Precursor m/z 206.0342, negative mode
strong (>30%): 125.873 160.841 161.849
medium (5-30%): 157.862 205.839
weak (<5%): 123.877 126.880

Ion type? [M+Cl]-
Computed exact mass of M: 171.0644
Formula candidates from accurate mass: C6H9N3O3 (+2.4 ppm), C4H11F2N3S (+3.6 ppm)
Which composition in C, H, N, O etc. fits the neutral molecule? C6H9N3O3
Instrument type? Orbitrap ID-X, MSn scans merged into one pseudo-MS2
Energy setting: stepped or merged NCE 15/20/40/60
